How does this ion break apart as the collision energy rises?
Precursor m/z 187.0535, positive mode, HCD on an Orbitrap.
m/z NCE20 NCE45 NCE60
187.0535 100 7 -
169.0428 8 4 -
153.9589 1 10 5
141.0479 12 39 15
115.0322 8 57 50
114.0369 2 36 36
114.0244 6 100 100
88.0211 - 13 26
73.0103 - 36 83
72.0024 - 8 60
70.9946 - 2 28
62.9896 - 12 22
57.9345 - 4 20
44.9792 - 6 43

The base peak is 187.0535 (C7H11N2O2S+) when the collision energy is low and 114.0244 (C4H6N2S+) when it is high.
Adduct: [M+H]+
Formula: C7H10N2O2S
Name: 2-[(4-methyl-1,3-thiazol-2-yl)amino]propanoic acid
Smiles: Cc1csc(NC(C)C(=O)O)n1
